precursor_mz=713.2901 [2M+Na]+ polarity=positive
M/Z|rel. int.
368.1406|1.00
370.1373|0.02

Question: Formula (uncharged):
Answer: C18H23N3O2S
Question: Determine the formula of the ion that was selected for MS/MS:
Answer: C36H46N6NaO4S2+
Question: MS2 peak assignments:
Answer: 368.1406 C18H23N3NaO2S+
Question: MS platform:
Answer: Bruker timsTOF Pro 2
Question: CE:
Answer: stepped 20/40/60 eV
Question: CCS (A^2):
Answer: 262.5
